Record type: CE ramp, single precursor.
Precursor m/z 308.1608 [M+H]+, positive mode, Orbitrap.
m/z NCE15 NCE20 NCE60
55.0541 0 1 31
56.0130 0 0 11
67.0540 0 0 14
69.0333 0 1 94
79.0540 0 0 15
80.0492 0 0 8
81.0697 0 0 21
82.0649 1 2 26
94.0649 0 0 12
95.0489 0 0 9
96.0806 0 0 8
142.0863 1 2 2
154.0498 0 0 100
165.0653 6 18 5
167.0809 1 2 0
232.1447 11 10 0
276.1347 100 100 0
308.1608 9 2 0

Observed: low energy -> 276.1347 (C14H18N3O3+) base peak; high energy -> 154.0498 (C7H8NO3+) base peak.
FRAGMENTS	276.1347 C14H18N3O3+; 232.1447 C13H18N3O+; 165.0653 C8H9N2O2+; 154.0498 C7H8NO3+; 94.0649 C6H8N+; 82.0649 C5H8N+; 81.0697 C6H9+; 79.0540 C6H7+
FORMULA	C15H21N3O4
SMILES	COC(=O)N1CCC(CNC(=O)c2cc(C3CC3)on2)CC1
